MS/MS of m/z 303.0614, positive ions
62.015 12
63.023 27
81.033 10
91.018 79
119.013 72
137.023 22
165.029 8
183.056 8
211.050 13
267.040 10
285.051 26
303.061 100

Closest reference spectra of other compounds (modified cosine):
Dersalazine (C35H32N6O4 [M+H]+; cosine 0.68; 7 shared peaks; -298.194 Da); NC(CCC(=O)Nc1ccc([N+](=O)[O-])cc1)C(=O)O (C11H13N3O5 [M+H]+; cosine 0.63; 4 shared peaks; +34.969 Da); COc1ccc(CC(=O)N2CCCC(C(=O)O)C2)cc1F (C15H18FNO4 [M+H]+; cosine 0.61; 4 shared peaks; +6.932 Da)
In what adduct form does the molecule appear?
[M+H]+
What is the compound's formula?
C14H10N2O6
Compound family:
Organoheterocyclic compounds / Azobenzenes
Canonical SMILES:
O=C(O)c1cc(N=Nc2ccc(O)c(C(=O)O)c2)ccc1O
What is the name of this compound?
Olsalazine
Instrument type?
Orbitrap ID-X, MSn scans merged into one pseudo-MS2
Energy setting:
NCE 20/40/45/60 merged
